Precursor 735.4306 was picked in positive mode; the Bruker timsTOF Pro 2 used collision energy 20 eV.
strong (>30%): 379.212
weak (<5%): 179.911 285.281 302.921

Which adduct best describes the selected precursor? [2M+Na]+
Formula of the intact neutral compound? C20H28N4O2
